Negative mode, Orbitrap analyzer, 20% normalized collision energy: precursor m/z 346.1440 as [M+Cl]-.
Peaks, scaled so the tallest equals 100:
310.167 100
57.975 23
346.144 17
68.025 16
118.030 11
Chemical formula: C17H21N5O. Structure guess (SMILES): CC(C)C(Cn1ccnn1)NC(=O)Cn1ccc2ccccc21.
